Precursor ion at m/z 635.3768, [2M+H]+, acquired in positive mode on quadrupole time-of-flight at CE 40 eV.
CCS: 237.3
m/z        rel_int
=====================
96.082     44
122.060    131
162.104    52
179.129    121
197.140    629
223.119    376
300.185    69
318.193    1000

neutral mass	317.1852
formula	C16H23N5O2
rdbe	8
groups	amide; alcohol
smiles	Cc1cc(C)c(C(=O)NCC2CC(c3nncn3C)CC2O)[nH]1
